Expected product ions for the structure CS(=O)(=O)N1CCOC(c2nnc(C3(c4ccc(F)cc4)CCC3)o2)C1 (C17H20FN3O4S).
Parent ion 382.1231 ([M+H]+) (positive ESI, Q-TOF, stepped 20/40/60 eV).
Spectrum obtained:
382.1237 | 999;
354.0928 | 152;
174.0721 | 129;
121.0451 | 105;
84.0447 | 91;
149.0771 | 90;
150.0225 | 64;
109.0450 | 61;
244.0890 | 46;
191.0620 | 41;
164.0396 | 40;
146.0435 | 40;
147.0610 | 21
CCS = 183.8
